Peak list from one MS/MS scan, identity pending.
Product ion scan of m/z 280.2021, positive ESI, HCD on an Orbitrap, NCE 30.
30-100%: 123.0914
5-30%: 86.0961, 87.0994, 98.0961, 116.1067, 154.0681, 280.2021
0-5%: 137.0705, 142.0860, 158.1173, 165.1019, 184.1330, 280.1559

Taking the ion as [M+H]+, the neutral mass is 280.2021 - 1.0073 = 279.1948 Da.
For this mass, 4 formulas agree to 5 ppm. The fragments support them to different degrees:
C15H25N3O2 +0.5 ppm, 92%
C8H25N9S -1.9 ppm, 12%
C12H26FN3O3 -3.6 ppm, 29%
C10H26ClN7 +3.6 ppm, 13%
Final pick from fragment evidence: C15H25N3O2, at +0.5 ppm, RDBE 5.
Identify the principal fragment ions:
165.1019 C9H13N2O+, loss of C6H13NO
123.0914 C7H11N2+, loss of C8H15NO2
116.1067 C6H14NO+, loss of C9H12N2O
98.0961 C6H12N+, loss of C9H14N2O2
86.0961 C5H12N+, loss of C10H14N2O2
Give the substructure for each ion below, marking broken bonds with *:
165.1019 *C(=O)CC(C)c1c(C)n[nH]c1C
123.0914 *C(C)c1c(C)n[nH]c1C
116.1067 *N1CC(O)C(CC)C1
98.0961 *C1CN(*)CC1CC
Structure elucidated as CCC1CN(C(=O)CC(C)c2c(C)n[nH]c2C)CC1O; its formula is C15H25N3O2.
